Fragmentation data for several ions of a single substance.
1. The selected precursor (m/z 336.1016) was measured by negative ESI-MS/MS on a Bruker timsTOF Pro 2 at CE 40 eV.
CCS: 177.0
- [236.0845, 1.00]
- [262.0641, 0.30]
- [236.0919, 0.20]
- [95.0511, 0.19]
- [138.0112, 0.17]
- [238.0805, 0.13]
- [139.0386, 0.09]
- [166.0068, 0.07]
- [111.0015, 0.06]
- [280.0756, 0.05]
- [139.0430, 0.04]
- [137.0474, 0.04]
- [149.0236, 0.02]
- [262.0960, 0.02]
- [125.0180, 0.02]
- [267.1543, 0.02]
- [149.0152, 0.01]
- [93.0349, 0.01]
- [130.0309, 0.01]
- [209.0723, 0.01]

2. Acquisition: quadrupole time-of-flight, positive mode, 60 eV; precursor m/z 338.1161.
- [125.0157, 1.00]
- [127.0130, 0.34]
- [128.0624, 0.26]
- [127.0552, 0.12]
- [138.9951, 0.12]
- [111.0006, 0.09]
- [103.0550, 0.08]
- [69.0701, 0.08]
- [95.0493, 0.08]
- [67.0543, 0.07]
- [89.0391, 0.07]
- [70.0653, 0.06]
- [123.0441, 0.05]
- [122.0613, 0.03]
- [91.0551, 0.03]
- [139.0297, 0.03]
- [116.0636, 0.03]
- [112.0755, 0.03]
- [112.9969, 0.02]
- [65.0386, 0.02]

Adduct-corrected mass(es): 337.1089 from 336.1016 as [M-H]-; 337.1088 from 338.1161 as [M+H]+.
Formula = C17H20ClNO4
Fragments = from the [M-H]- precursor, 262.0641 C14H13ClNO2-, 236.0845 C13H15ClNO-, 139.0386 C7H7O3-, 138.0112 C7H5ClN-, 95.0511 C6H7O-
Smiles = O=C(O)CC1(CC(=O)N2CCC(O)C2c2ccc(Cl)cc2)CC1
